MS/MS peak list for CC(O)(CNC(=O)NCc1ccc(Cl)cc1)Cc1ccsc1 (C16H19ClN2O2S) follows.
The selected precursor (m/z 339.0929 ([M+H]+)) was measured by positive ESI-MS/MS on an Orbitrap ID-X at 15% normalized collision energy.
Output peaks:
dominant | 137.0417 [C8H9S+], 321.0826 [C16H18ClN2OS+]
intermediate | 154.0682 [C8H12NS+], 172.0789 [C8H14NOS+], 339.0953
minor | 70.0648 [C4H8N+], 125.0154 [C7H6Cl+], 185.0475 [C8H10ClN2O+], 197.0475 [C9H10ClN2O+], 261.0499
